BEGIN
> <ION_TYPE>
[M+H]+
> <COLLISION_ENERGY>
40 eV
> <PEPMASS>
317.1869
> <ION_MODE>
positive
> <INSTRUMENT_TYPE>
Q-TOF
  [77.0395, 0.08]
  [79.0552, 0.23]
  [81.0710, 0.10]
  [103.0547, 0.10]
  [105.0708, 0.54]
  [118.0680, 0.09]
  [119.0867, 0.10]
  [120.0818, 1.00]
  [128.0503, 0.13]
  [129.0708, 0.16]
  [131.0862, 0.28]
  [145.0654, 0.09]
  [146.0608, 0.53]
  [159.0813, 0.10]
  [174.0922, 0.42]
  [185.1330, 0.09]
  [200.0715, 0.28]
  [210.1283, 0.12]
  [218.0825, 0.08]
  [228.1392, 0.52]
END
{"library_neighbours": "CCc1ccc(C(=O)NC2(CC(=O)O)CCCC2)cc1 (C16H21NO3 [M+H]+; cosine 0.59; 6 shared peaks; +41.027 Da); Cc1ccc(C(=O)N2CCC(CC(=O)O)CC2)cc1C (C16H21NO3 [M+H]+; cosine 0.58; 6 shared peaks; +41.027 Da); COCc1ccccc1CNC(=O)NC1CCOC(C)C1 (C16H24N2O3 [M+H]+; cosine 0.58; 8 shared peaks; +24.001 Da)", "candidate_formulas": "C16H29O4P (-2.3 ppm), C18H24N2O3 (+2.9 ppm), C15H28ClF3O (+4.9 ppm), C15H28N2O3S (-7.7 ppm), C13H22F2N6O (-8.5 ppm); 25 CHNOPSFCl formulas within 10 ppm", "formula": "C18H24N2O3", "name": "1-({4-[2-(dimethylamino)ethyl]phenyl}carbamoyl)cyclohex-3-ene-1-carboxylic acid", "smiles": "CN(C)CCc1ccc(NC(=O)C2(C(=O)O)CC=CCC2)cc1"}
